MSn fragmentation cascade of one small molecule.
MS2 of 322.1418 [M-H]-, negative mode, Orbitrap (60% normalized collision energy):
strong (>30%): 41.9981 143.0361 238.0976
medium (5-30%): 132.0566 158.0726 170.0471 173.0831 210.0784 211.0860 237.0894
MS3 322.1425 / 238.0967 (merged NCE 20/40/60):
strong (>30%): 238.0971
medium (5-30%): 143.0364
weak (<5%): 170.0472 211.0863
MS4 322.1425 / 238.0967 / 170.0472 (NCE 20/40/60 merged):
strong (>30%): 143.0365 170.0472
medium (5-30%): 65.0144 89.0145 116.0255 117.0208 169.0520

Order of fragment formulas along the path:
C16H16N7O-, minus C4H6NO gives C12H10N6-
Suggest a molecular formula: C16H17N7O. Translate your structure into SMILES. O=C1NCCC1n1cc(Nc2nccn3nc(C4CC4)cc23)cn1.
